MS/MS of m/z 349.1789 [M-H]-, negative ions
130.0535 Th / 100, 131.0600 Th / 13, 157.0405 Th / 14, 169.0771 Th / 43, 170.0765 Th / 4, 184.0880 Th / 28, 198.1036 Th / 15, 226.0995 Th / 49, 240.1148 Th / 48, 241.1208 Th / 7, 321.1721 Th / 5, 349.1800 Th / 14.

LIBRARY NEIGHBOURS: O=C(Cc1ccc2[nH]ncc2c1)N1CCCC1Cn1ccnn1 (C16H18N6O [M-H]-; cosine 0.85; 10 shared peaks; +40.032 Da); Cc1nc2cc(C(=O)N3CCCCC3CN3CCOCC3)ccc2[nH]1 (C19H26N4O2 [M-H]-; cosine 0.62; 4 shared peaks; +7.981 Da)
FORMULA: C19H22N6O
SMILES: O=C(Cc1ccc2[nH]ncc2c1)N1CCCC1Cn1cc(C2CC2)nn1
INSTRUMENT: Bruker timsTOF Pro 2
COLLISION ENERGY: 40 eV
CCS: 181.7
